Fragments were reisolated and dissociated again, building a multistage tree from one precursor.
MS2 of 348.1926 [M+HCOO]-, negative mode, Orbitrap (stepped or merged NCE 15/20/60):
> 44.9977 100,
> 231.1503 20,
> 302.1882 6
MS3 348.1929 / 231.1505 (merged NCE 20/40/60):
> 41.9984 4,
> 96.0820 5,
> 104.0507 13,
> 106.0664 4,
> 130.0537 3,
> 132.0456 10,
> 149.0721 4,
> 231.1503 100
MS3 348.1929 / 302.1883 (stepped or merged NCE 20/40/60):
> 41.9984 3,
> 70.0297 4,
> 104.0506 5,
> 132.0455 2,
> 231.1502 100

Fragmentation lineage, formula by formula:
C18H26N3O4-, minus C4H7NO3 gives C14H19N2O-
C18H26N3O4-, minus CH2O2 gives C17H24N3O2-
- What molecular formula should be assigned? C17H25N3O2
- Suggested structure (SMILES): NC(=O)CCN(Cc1ccccc1)C(=O)NC1CCCCC1
